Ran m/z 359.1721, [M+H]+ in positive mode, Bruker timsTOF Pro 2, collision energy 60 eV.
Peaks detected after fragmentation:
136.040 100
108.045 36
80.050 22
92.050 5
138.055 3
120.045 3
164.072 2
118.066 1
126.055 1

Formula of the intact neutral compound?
C18H22N4O4
Give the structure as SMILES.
CCOc1nc(C)ccc1C(=O)N1CC2COCC2(c2nnc(C)o2)C1
